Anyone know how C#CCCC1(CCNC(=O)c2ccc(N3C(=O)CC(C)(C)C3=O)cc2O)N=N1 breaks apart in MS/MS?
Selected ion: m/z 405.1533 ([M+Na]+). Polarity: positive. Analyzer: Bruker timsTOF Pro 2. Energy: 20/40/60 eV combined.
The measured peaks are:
mz,intensity,formula
134.023,2,C7H4NO2+
167.086,6,
186.054,5,C11H8NO2+
365.131,4,
377.148,100,C20H22N2NaO4+
378.147,12,
Ion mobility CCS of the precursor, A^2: 205.4
